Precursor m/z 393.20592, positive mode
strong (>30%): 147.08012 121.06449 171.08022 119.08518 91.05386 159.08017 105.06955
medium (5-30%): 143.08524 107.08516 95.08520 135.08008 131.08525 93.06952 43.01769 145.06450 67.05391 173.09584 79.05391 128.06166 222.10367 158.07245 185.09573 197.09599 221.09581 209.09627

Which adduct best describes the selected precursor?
[M+H]+
Formula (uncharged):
C22H29FO5
Assign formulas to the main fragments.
171.08022 C12H11O+; 159.08017 C11H11O+; 147.08012 C10H11O+; 143.08524 C11H11+; 121.06449 C8H9O+; 119.08518 C9H11+; 105.06955 C8H9+; 91.05386 C7H7+
Which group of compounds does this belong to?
Steroids and steroid derivatives / Hydroxysteroids
Annotated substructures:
ketone; alcohol; steroid-type tetracycle
Best-matching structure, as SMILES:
CC1CC2C3CCC4=CC(=O)C=CC4(C)C3(F)C(O)CC2(C)C1(O)C(=O)CO
Instrument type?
Orbitrap ID-X
Energy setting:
NCE 60
